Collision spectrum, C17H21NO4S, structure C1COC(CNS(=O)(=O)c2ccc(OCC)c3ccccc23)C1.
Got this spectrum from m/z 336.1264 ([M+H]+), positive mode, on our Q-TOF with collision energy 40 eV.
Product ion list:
Product m/z;Abund [%];annotation
159.0448;100;
143.0498;79;C10H7O+
171.0811;62;C12H11O+
115.0549;17;C9H7+
131.0490;10;
187.0761;10;
84.0811;4;C5H10N+
134.0607;3;
103.0541;3;
97.0117;3;
CCS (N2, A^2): 176.7
